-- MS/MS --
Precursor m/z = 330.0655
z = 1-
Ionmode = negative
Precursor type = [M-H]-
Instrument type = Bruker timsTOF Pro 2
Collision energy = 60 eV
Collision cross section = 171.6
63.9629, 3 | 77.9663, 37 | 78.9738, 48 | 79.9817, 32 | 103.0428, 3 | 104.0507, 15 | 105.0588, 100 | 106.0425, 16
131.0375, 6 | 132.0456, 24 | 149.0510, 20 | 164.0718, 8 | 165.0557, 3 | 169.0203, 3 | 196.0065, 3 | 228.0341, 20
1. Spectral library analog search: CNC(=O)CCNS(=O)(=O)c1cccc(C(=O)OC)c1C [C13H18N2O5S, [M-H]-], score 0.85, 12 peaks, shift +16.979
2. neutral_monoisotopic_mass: 331.0726
3. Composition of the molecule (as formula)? C13H17NO7S
4. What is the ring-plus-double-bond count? 6
5. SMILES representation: COC(=O)c1cccc(S(=O)(=O)NCC(C)(O)C(=O)O)c1C
